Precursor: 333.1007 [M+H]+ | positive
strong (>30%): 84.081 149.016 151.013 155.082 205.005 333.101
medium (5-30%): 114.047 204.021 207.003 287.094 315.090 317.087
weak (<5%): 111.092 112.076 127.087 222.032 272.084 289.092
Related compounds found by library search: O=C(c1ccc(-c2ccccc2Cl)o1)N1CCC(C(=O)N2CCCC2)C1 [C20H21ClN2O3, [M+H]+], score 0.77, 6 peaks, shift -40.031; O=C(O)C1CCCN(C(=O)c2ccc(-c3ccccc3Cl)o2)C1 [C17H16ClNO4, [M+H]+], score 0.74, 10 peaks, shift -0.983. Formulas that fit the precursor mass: C12H14F2N4O5 (+0.6 ppm), C10H16F4N4O2S (+1.2 ppm), C17H17ClN2O3 (+2.0 ppm), C11H21FO8S (-2.1 ppm), C14H18ClF5O (-9.7 ppm); 81 CHNOPSFCl formulas within 10 ppm. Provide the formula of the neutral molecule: C17H17ClN2O3. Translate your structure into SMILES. O=C(NC1CCCCNC1=O)c1ccc(-c2ccccc2Cl)o1. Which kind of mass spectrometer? Bruker timsTOF Pro 2. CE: 20/40/60 eV combined. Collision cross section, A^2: 177.6.
